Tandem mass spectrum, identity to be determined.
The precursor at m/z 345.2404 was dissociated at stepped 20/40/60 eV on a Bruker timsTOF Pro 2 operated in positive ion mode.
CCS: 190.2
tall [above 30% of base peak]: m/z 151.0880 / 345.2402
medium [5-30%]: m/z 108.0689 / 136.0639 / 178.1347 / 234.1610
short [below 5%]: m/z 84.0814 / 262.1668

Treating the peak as [M+H]+ leaves a neutral of 345.2404 - 1.0073 = 344.2331 Da.
Note: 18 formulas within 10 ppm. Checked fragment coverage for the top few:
C10H30ClFN10 +1.1 ppm, 93%
C18H28N6O +1.9 ppm, 100%
C16H33N4O2P -2.9 ppm, 95%
C18H33FN2OS +9.8 ppm, 95%
On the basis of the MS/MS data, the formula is C18H28N6O (+1.9 ppm; 8 rings and double bonds).
Breaking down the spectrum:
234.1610 C13H20N3O+, loss of C5H9N3
178.1347 C10H16N3+, loss of C8H13N3O
151.0880 C8H11N2O+, loss of C10H18N4
108.0689 C6H8N2+, loss of C12H21N4O
Substructure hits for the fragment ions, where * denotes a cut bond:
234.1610 *C1CCCCN1C(=O)c1cc(C(C)C)n(C)n1
178.1347 *CCCCC(*)c1n[nH]c(C(C)C)n1
151.0880 *C(=O)c1cc(C(C)C)n(C)n1
The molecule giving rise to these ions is CC(C)c1nc(C2CCCCN2C(=O)c2cc(C(C)C)n(C)n2)n[nH]1 (C18H28N6O).
